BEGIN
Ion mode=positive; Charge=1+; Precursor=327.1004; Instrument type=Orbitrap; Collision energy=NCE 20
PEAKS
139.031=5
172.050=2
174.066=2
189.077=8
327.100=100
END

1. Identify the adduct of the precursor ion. [M+H]+
2. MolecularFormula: C17H15ClN4O
3. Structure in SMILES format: CC(NC(=O)c1cn[nH]c1-c1cccnc1)c1ccc(Cl)cc1
